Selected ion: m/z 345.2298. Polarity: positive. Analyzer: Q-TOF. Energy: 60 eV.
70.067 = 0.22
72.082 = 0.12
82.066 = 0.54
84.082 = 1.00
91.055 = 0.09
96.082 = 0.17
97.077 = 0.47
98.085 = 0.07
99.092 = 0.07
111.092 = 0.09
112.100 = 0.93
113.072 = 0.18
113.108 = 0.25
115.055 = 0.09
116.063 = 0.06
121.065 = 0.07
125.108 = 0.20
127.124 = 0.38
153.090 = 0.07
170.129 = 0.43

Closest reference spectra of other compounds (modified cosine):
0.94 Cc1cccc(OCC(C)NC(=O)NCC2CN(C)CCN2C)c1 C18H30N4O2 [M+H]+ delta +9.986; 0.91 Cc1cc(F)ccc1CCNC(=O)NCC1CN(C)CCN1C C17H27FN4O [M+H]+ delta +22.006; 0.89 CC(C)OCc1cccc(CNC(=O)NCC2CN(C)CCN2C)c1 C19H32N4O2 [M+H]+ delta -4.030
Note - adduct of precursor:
[M+H]+
Anyone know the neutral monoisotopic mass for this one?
344.2212
Neutral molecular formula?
C19H28N4O2
Annotated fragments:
112.100 C6H12N2+, 84.082 C5H10N+, 82.066 C5H8N+
Which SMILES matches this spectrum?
c1cc(OCC#C)ccc1CCNC(=O)NCC1CN(C)CCN1C
